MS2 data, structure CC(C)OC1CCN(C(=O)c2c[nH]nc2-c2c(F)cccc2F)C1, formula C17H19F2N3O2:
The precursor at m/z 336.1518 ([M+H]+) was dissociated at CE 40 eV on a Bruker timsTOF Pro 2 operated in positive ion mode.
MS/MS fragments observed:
m/z 207.037 rel 100 ann C10H5F2N2O+; m/z 180.026 rel 5; m/z 130.123 rel 5 ann C7H16NO+
CCS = 174.6
